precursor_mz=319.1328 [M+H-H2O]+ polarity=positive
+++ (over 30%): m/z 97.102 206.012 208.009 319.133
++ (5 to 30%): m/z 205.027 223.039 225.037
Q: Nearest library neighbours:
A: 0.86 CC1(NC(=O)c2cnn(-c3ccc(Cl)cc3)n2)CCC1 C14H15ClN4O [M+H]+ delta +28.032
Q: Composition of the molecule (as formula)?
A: C16H21ClN4O2
Q: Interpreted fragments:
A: 223.039 C9H8ClN4O+, 206.012 C9H5ClN3O+, 205.027 C9H6ClN4+, 97.102 C7H13+
Q: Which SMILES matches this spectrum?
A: CCC(NC(=O)c1cc(Cl)ccc1-n1cncn1)C(O)C(C)C
Q: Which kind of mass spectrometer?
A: Bruker timsTOF Pro 2
Q: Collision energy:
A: 20 eV
Q: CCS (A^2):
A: 172.1
